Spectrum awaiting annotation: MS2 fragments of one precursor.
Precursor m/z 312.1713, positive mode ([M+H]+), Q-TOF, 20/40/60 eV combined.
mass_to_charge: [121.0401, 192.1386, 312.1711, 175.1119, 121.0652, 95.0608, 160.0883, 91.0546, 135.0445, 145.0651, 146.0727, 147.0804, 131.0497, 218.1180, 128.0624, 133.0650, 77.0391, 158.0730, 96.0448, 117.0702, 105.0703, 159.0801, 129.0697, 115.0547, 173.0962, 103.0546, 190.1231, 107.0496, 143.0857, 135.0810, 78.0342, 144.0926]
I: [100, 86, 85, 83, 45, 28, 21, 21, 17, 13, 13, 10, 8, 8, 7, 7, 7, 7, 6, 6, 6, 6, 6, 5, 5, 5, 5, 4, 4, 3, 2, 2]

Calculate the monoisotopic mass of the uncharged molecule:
311.1634
Proposed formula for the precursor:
C18H22N3O2+
Fragment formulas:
192.1386 C12H18NO+, 175.1119 C12H15O+, 121.0401 C6H5N2O+
State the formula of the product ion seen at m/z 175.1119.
C12H15O+
From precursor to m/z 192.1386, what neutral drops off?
C6H4N2O
Which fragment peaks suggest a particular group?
91.0546 = benzyl/tropylium
What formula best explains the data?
C18H21N3O2
rdbe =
10
Predicted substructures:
methoxy, urea, benzene ring, pyridine, pyrrolidine
Candidate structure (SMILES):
COc1cccc(C2CC(C)CN2C(=O)Nc2ccncc2)c1
